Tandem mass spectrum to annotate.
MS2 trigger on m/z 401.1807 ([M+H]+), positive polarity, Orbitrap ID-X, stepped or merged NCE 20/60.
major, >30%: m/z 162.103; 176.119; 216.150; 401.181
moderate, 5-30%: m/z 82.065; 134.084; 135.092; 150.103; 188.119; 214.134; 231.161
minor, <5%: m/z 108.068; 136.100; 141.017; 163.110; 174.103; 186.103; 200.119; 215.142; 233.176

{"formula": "C21H25FN4OS", "smiles": "O=C(CSc1ccc(F)cc1)NC1CCN(c2cc3c(nn2)CCCC3)CC1"}
